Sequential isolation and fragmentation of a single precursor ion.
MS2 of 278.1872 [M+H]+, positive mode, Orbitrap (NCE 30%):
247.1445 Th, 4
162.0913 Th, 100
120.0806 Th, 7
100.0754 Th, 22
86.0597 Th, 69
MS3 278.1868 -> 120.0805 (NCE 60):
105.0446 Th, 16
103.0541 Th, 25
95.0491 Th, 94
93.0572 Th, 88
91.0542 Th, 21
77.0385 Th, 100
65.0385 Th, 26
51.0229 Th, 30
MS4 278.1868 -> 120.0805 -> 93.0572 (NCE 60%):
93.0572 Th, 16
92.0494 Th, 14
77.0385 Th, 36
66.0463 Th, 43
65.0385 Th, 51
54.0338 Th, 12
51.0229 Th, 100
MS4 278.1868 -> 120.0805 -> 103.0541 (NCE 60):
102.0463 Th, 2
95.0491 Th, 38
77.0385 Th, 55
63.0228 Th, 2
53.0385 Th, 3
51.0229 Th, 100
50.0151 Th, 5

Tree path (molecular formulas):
C15H24N3O2+ -(C7H14N2O2)-> C8H10N+ -(C2H3)-> C6H7N+
C15H24N3O2+ -(C7H14N2O2)-> C8H10N+ -(H3N)-> C8H7+
Question: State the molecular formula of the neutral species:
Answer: C15H23N3O2
Question: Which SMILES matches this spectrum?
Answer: CNCCCC(=O)NC(C)c1cccc(NC(C)=O)c1
